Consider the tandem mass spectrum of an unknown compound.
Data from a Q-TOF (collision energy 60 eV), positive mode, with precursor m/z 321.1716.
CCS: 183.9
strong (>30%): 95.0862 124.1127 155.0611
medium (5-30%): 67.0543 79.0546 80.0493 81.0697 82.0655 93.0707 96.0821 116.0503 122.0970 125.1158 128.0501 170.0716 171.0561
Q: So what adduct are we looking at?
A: [M+H]+
Q: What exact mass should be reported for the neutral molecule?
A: 320.1637
Q: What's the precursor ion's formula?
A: C19H21N4O+
Q: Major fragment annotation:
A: 124.1127 C8H14N+; 95.0862 C7H11+; 82.0655 C5H8N+
Q: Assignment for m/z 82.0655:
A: C5H8N+
Q: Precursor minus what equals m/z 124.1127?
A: C11H7N3O
Q: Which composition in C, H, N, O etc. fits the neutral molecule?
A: C19H20N4O
Q: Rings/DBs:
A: 12
Q: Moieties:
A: secondary amine; benzene ring; pyridine; pyrrolidine
Q: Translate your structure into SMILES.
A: c1ccnc2cccc(-c3noc(C45CCCCC4NCC5)n3)c12
